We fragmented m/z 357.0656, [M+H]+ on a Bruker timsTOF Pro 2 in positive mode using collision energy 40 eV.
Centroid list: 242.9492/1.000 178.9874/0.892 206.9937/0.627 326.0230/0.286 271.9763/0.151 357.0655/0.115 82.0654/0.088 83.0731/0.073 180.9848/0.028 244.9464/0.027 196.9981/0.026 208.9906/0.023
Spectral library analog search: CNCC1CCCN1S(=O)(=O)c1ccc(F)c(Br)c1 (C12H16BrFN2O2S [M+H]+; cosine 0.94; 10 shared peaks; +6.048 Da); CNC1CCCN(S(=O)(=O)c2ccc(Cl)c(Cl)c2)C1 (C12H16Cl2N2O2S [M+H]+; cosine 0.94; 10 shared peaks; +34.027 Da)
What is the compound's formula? C13H16ClF3N2O2S
Top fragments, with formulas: 326.0230 C12H12ClF3NO2S+, 242.9492 C7H3ClF3O2S+, 178.9874 C7H3ClF3+
functional_groups: secondary amine; sulfonamide; benzene ring; pyrrolidine; trifluoromethyl; aryl chloride
Resolved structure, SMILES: CNCC1CCN(S(=O)(=O)c2ccc(Cl)c(C(F)(F)F)c2)C1
